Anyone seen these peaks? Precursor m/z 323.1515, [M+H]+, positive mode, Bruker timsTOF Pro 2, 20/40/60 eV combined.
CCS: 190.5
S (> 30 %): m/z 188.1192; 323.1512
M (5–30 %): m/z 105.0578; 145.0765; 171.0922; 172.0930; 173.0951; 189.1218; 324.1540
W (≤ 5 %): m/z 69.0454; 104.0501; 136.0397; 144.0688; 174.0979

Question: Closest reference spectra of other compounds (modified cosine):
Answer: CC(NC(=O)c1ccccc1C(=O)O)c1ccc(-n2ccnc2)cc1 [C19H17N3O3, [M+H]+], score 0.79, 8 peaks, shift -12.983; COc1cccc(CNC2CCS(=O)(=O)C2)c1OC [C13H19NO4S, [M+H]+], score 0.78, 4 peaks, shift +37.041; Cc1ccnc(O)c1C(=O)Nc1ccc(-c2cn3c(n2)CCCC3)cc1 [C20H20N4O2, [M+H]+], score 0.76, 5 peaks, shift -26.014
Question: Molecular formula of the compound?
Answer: C18H18N4O2
Question: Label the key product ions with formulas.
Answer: 188.1192 C11H14N3+, 171.0922 C11H11N2+, 145.0765 C9H9N2+, 136.0397 C7H6NO2+, 69.0454 C3H5N2+
Question: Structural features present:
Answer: amide, benzene ring, pyridine, imidazole
Question: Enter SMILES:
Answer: Cc1ccc(C(=O)NC(C)c2ccc(-n3ccnc3)cc2)c(=O)[nH]1
